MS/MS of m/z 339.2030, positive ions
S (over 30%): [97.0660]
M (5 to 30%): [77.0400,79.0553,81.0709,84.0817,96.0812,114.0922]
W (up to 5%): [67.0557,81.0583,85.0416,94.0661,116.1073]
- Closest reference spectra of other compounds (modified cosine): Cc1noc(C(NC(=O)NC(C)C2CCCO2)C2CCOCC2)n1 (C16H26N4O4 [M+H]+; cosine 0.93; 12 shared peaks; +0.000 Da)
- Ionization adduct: [M+H]+
- Formula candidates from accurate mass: C16H26N4O4 (+0.9 ppm), C13H27FN4O5 (-2.4 ppm), C14H25F3N4O2 (+8.2 ppm), C19H28ClFN2 (+9.5 ppm); 28 CHNOPSFCl formulas within 10 ppm
- Write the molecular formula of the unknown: C16H26N4O4
- Predicted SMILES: C(NC(=O)NC(c1nc(C)no1)C1CCOCC1)C1CCCCO1
- Proposed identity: 1-[(3-methyl-1,2,4-oxadiazol-5-yl)(oxan-4-yl)methyl]-3-[(oxan-2-yl)methyl]urea
- Instrument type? Bruker timsTOF Pro 2
- Energy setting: 60 eV
- Collision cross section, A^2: 182.7
